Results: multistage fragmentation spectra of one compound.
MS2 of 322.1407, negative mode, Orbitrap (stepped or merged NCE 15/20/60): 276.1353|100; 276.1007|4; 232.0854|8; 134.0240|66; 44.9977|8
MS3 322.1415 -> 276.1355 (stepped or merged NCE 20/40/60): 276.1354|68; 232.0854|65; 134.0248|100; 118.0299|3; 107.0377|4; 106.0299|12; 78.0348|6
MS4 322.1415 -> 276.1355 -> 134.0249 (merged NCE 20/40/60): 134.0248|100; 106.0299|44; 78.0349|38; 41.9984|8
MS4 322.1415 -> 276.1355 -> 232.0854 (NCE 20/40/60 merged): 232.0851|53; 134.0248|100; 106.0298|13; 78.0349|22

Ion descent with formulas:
C15H20N3O5- -(CH2O2)-> C14H18N3O3- -(C7H14N2O)-> C7H4NO2-
C15H20N3O5- -(CH2O2)-> C14H18N3O3- -(C2H6N)-> C12H12N2O3-
{"adduct": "[M+HCOO]-", "formula": "C14H19N3O3", "smiles": "NCCOc1ccc(NC(=O)C2CCC(=O)NC2)cc1"}
